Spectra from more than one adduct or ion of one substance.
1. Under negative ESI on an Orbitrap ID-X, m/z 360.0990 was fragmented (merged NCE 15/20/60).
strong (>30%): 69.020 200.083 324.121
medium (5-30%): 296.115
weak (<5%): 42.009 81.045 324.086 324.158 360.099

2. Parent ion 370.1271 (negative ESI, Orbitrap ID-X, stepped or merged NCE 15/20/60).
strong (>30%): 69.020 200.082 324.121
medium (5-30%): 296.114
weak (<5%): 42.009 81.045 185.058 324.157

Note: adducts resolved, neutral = 325.1296 from 360.0990 as [M+Cl]-; 325.1289 from 370.1271 as [M+HCOO]-.
Provide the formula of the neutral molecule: C15H15N7O2
For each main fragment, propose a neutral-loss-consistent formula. from the [M+HCOO]- precursor, 324.121 C15H14N7O2-; 81.045 C4H5N2-; 69.020 CHN4-
2D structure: n1nncn1CCC(=O)Nc1ccc(C(=O)c2nccn2C)cc1
